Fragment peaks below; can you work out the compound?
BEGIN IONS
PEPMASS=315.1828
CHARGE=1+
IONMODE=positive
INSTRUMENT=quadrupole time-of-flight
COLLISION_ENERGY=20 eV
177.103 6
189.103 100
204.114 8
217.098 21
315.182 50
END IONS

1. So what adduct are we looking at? [M+H]+
2. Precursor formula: C17H23N4O2+
3. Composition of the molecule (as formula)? C17H22N4O2
4. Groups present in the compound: benzene ring, imidazole
5. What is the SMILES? CCCn1c(=O)n(Cc2nc(C(C)(C)C)no2)c2ccccc21
